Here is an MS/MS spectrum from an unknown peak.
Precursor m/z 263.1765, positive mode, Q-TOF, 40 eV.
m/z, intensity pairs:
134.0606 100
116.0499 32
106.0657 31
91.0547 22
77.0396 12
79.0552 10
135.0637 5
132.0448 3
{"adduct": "[M+H]+", "formula": "C15H22N2O2", "smiles": "CNc1ccccc1C(=O)NC1CCOC(C)(C)C1", "name": "N-(2,2-dimethyloxan-4-yl)-2-(methylamino)benzamide"}
